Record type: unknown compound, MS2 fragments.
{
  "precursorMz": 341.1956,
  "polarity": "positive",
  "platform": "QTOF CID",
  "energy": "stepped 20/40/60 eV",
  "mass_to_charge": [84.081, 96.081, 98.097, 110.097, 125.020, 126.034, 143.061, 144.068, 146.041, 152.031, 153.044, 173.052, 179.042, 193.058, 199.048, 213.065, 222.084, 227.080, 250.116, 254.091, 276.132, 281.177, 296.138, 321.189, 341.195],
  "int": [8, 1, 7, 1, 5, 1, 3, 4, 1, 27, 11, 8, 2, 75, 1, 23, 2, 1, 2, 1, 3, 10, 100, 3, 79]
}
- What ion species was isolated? [M+H]+
- Can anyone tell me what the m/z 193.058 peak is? C10H7F2N2+
- What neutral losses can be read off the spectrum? C2H7N (dimethylamine or ethylamine) to 296.138
- MolecularFormula: C17H23F3N4
- IHD? 7
- Which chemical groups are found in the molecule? tertiary amine, aniline nitrogen, nitrile, benzene ring, piperidine, trifluoromethyl
- Enter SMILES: CN(C)C1CCN(CCNc2cc(C#N)ccc2C(F)(F)F)CC1
